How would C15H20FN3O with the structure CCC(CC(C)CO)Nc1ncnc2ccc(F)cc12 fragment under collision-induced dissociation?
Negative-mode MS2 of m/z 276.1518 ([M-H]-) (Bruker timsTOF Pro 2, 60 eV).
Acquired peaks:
short [<5%] at m/z 115.034; 120.026; 140.024 [C8H2N3-]; 173.042.
medium [5-30%] at m/z 115.030; 141.047; 160.032 [C8H3FN3-]; 173.039; 188.063 [C10H7FN3-].
tall [>30%] at m/z 135.036; 161.052 [C9H6FN2-]; 162.046 [C8H5FN3-].
Ion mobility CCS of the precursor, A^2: 165.0
